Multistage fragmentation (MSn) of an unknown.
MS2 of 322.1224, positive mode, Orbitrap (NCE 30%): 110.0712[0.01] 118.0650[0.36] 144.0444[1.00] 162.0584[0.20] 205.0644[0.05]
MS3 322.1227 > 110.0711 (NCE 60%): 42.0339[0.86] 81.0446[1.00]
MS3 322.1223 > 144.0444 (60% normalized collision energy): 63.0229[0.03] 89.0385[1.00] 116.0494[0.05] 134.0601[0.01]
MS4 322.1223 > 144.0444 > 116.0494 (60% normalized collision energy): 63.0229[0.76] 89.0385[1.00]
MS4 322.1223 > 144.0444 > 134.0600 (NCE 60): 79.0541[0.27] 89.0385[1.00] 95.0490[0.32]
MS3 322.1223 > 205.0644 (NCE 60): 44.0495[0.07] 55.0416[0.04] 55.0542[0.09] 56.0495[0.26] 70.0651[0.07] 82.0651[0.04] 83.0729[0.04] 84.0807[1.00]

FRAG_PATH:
C15H20N3O3S+ -(C6H14N2O2S)-> C9H6NO+ -(CO)-> C8H6N+
C15H20N3O3S+ -(C8H7N)-> C7H13N2O3S+
ADDUCT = [M+H]+
FORMULA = C15H19N3O3S
SMILES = CS(=O)(=O)N1CCCC(NC(=O)c2cc3ccccc3[nH]2)C1
